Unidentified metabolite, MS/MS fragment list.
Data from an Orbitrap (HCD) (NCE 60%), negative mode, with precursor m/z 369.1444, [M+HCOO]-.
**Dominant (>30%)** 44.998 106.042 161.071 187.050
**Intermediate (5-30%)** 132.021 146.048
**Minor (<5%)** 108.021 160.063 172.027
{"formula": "C19H20N2O3", "smiles": "CCOc1ccc(CC(=O)Nc2ccc3c(c2)CC(=O)N3C)cc1"}
